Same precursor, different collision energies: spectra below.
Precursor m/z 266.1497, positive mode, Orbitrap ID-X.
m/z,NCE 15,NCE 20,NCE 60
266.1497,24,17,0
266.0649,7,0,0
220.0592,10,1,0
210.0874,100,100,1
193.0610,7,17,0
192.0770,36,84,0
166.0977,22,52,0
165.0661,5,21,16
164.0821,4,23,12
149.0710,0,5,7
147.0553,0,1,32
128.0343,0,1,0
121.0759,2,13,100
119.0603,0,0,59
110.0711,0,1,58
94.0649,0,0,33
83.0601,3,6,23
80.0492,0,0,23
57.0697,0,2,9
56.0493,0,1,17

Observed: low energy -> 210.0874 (C9H12N3O3+) base peak; high energy -> 121.0759 (C7H9N2+) base peak.
ADDUCT	[M+H]+
FRAGMENTS	210.0874 C9H12N3O3+, 193.0610 C9H9N2O3+, 192.0770 C9H10N3O2+, 166.0977 C8H12N3O+, 165.0661 C8H9N2O2+, 164.0821 C8H10N3O+, 147.0553 C8H7N2O+, 121.0759 C7H9N2+
FORMULA	C13H19N3O3
SMILES	Cn1cc(C2C(C(=O)O)CC(=O)N2C(C)(C)C)cn1
